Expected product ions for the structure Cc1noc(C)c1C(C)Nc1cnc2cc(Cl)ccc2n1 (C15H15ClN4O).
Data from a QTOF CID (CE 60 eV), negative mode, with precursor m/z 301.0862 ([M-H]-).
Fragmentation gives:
Big peaks (>30%): 151.008 178.018 [C8H5ClN3-] 115.030
Mid-size peaks (5-30%): 142.042
